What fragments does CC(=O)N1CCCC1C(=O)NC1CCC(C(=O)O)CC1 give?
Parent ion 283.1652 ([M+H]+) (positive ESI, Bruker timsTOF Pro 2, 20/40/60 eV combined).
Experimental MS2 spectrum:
[70.066, 38] (C4H8N+)
[112.077, 100] (C6H10NO+)
[140.071, 65] (C7H10NO2+)
[241.156, 7] (C12H21N2O3+)
[283.166, 14] (C14H23N2O4+)
CCS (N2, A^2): 164.9
